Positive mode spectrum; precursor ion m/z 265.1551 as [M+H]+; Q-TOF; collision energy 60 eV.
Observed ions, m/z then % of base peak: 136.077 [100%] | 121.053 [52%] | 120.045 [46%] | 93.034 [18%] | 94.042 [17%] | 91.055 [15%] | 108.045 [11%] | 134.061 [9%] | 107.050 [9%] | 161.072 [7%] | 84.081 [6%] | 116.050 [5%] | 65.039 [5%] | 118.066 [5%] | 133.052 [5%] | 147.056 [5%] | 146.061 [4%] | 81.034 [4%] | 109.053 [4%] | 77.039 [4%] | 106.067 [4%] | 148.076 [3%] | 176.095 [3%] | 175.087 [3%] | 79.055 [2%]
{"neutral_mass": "264.1474", "fragments": "136.077 C8H10NO+; 121.053 C7H7NO+; 120.045 C7H6NO+; 94.042 C6H6O+; 93.034 C6H5O+", "formula": "C14H20N2O3", "rdbe": "6", "groups": "ester; phenol; methoxy; tertiary amine; aniline nitrogen; benzene ring; piperazine", "smiles": "COC(=O)C(C)N1CCN(c2ccc(O)cc2)CC1"}
